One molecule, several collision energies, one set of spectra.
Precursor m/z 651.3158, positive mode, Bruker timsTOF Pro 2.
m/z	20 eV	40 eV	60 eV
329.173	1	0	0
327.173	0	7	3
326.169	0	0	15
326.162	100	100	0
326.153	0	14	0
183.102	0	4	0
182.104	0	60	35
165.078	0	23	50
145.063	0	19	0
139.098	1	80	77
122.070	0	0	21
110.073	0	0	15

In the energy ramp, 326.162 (C17H20N5O2+) starts as the base peak and 139.098 (C6H11N4+) ends as it.
1. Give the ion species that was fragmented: [2M+H]+
2. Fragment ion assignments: 326.162 C17H20N5O2+; 182.104 C7H12N5O+; 165.078 C7H9N4O+; 145.063 C10H9O+; 139.098 C6H11N4+; 122.070 C6H8N3+; 110.073 C5H8N3+
3. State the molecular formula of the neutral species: C17H19N5O2
4. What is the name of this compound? 1-[1-(1-benzofuran-2-yl)ethyl]-3-({5H,6H,7H-pyrrolo[2,1-c][1,2,4]triazol-3-yl}methyl)urea
5. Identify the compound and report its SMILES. CC(NC(=O)NCc1nnc2n1CCC2)c1cc2ccccc2o1
